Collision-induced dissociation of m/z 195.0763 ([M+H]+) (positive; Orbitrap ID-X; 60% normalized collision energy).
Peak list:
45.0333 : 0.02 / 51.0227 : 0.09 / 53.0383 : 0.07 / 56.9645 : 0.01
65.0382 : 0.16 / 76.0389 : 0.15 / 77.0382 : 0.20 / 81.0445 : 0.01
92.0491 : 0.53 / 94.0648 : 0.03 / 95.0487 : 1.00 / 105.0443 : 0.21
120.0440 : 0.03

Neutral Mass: 194.0691
Precursor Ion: C9H11N2O3+
Fragments: 105.0443 C6H5N2+, 92.0491 C6H6N+, 77.0382 C6H5+
Diagnostic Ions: 77.0382 = phenyl
Formula: C9H10N2O3
Rdbe: 6
Groups: carboxylic acid; urea; benzene ring
Smiles: O=C(O)CNC(=O)Nc1ccccc1
Name: [(anilinocarbonyl)amino]acetic acid
